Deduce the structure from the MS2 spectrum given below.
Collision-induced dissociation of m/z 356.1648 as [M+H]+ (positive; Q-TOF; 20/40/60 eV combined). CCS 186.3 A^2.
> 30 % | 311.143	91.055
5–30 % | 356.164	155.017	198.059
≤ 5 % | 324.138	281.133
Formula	C16H25N3O4S
Groups	amide, methoxy, tertiary amine, sulfonamide, benzene ring, pyrrolidine
Smiles	COCC1(C(N)=O)CCCN1Cc1cccc(S(=O)(=O)N(C)C)c1
Name	1-{[3-(dimethylsulfamoyl)phenyl]methyl}-2-(methoxymethyl)pyrrolidine-2-carboxamide
